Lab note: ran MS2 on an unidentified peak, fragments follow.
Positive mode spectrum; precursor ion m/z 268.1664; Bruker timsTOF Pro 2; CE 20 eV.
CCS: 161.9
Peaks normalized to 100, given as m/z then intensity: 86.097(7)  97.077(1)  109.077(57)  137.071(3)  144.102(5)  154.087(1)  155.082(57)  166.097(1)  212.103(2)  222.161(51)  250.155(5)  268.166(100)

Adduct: [M+H]+
Precursor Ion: C13H22N3O3+
Formula: C13H21N3O3
Rdbe: 5
Groups: carboxylic acid, amide, pyrazole
Smiles: Cc1cc(C)n(CC(=O)N(CC(=O)O)CC(C)C)n1
